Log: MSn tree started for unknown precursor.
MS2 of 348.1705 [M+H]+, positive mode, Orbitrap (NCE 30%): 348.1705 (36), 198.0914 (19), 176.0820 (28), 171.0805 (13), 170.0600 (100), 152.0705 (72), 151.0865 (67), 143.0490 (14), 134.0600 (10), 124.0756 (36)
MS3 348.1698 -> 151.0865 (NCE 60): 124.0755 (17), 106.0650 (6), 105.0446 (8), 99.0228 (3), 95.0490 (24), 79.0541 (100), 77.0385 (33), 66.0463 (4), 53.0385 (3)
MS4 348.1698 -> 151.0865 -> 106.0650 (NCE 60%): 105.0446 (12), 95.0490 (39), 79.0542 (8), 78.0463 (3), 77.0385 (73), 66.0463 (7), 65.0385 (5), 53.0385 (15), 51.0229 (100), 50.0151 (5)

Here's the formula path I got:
C21H22N3O2+ -(C13H11NO)-> C8H11N2O+ -(CH3NO)-> C7H8N+
Q: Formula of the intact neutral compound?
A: C21H21N3O2
Q: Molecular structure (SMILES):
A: CCOc1ccc2ccccc2c1C=NNC(=O)c1ccc(CC)cn1
